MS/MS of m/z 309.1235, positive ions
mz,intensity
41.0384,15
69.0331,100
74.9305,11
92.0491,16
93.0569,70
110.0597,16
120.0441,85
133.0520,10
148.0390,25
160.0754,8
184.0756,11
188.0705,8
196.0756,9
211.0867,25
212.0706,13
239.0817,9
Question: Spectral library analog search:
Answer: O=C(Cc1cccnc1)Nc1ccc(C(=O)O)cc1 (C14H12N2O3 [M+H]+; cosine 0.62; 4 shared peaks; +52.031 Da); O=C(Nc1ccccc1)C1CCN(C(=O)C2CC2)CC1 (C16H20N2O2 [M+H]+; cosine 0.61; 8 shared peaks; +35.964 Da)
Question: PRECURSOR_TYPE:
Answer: [M+H]+
Question: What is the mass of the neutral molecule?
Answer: 308.1161
Question: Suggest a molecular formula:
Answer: C18H16N2O3
Question: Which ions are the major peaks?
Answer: 212.0706 C13H10NO2+, 211.0867 C13H11N2O+, 148.0390 C8H6NO2+, 120.0441 C7H6NO+, 93.0569 C6H7N+, 92.0491 C6H6N+, 69.0331 C4H5O+, 41.0384 C3H5+
Question: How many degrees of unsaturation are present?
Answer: 12
Question: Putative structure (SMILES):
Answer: Cc1ccc2c(c1)NC(=O)c1cc(NC(=O)C3CC3)ccc1O2
Question: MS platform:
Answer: Orbitrap ID-X
Question: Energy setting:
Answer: NCE 60%
